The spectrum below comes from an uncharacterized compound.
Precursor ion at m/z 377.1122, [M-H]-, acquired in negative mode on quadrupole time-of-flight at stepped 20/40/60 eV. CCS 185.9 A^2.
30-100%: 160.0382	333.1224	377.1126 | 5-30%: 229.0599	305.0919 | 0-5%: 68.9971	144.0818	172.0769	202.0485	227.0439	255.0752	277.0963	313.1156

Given [M-H]-, one obtains M = 377.1122 + 1.0073 = 378.1195 Da.
Formula: C19H17F3N2O3, +0.9 ppm, RDBE 11 (one of 140 candidates at 10 ppm).
Can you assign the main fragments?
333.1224 C18H16F3N2O-, loss of carbon dioxide (CO2)
305.0919 C16H12F3N2O-, loss of C3H4O2
229.0599 C10H8F3N2O-, loss of C9H8O2
227.0439 C10H6F3N2O-, loss of C9H10O2
160.0382 C7H5F3N-, loss of C12H11NO3
Note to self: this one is Cc1nc(C(F)(F)F)ccc1C(=O)N1C(C(=O)O)CCC1c1ccccc1, C19H17F3N2O3.
